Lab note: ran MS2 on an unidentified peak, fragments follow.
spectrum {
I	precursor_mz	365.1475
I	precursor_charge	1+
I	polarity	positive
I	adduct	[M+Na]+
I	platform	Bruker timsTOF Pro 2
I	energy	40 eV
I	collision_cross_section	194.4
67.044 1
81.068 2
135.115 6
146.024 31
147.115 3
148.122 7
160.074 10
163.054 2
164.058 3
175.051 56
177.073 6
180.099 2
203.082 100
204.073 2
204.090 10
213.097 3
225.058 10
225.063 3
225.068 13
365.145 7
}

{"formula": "C19H22N2O4", "groups": "ester, benzene ring, pyrimidine", "smiles": "O=C(OCCCn1c(=O)[nH]c2ccccc2c1=O)C1C2CCCCC21"}
